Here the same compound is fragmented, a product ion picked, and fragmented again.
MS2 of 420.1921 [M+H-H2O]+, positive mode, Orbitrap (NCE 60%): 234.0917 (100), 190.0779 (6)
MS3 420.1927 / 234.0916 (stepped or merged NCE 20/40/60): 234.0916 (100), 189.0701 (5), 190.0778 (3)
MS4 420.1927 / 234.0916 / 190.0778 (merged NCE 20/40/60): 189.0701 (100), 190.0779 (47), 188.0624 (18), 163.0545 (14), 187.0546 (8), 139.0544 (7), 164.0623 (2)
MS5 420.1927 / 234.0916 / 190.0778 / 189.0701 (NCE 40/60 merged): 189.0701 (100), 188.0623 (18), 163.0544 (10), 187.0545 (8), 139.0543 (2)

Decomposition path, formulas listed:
C24H26N3O4+, minus C8H14N2O3 gives C16H12NO+, minus CH2NO gives C15H10+, minus H gives C15H9+
{"formula": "C24H27N3O5", "class": "Benzoic acids and derivatives", "smiles": "CC(O)C(NC(=O)c1ccc(C#Cc2ccc(CN3CCOCC3)cc2)cc1)C(=O)NO"}
